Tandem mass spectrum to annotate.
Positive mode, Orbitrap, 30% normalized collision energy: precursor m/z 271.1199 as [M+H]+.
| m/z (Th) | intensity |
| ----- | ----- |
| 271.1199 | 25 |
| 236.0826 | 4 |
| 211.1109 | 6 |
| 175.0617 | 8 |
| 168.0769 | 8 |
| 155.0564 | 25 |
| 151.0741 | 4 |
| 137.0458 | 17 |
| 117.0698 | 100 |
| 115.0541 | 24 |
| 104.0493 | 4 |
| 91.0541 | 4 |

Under [M+H]+, neutral M equals 271.1199 - 1.0073 = 270.1126 Da.
My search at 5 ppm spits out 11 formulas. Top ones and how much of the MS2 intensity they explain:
C11H15FN4O3 -0.7 ppm, 94%
C6H16ClFN8O +2.4 ppm, 87%
C14H14N4O2 +3.5 ppm, 98%
Most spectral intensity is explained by C14H14N4O2; it sits at +3.5 ppm with RDBE 10.
Assigned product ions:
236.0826 C14H10N3O+, loss of H5NO
211.1109 C13H13N3+, loss of CH2NO2
175.0617 C8H7N4O+, loss of C6H8O
155.0564 C5H7N4O2+, loss of C9H8
137.0458 C5H5N4O+, loss of C9H10O
117.0698 C9H9+, loss of C5H6N4O2
115.0541 C9H7+, loss of C5H8N4O2
104.0493 C7H6N+, loss of C7H9N3O2
91.0541 C7H7+, loss of C7H8N4O2
Structure: O=C(NO)c1cnc(NC2(c3ccccc3)CC2)nc1 (C14H14N4O2).
